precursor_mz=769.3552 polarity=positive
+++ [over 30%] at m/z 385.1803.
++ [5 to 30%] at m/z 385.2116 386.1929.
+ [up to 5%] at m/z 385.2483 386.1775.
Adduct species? [2M+H]+. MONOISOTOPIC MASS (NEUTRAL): 384.1732. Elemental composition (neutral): C19H24N6OS. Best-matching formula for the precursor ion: C38H49N12O2S2+. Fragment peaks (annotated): 385.1803 C19H25N6OS+. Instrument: Bruker timsTOF Pro 2. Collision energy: 20 eV. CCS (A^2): 277.8.
